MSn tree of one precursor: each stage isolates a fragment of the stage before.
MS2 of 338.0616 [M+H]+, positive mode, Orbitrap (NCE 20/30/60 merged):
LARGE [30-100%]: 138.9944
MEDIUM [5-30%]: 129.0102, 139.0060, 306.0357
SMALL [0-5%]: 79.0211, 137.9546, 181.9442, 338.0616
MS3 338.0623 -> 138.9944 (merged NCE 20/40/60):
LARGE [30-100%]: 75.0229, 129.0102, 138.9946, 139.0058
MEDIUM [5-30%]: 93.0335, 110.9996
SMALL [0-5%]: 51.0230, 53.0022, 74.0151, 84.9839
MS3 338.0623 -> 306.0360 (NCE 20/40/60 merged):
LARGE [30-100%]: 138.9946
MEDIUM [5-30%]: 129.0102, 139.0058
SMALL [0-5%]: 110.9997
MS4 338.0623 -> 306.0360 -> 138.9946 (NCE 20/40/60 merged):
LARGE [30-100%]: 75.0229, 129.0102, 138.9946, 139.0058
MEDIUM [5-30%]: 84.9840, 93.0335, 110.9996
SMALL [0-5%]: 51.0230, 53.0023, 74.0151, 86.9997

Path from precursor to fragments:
C16H17ClNO3S+ -(C9H13NO2S)-> C7H4ClO+
C16H17ClNO3S+ -(CH4O)-> C15H13ClNO2S+ -(C8H9NOS)-> C7H4ClO+
Formula: C16H16ClNO3S
Smiles: CCc1c(C)sc(NC(=O)c2ccc(Cl)cc2)c1C(=O)OC
